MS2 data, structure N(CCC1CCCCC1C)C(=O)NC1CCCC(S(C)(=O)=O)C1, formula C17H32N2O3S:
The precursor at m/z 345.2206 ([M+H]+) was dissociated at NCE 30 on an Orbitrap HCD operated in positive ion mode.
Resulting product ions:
345.2202 <16> 265.2273 <28> 185.1648 <6> 178.0895 <100> 161.0630 <5> 142.1589 <56> 98.0963 <11> 83.0854 <3> 81.0697 <15> 81.0003 <5> 69.0697 <7> 57.0698 <2> 56.0494 <3>
